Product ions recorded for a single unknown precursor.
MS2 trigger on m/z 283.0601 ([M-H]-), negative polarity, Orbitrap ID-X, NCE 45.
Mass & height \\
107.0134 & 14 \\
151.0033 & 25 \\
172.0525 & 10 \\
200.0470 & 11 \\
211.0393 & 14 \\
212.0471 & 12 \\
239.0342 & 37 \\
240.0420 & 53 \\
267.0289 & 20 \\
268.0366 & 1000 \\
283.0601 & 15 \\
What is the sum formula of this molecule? C16H12O5
Class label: Flavonoids / O-methylated flavonoids
SMILES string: COc1ccc(-c2cc(=O)c3c(O)cc(O)cc3o2)cc1
Assigned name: acacetin
Literature-reported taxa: Ginkgo biloba, Carthamus tinctorius and others
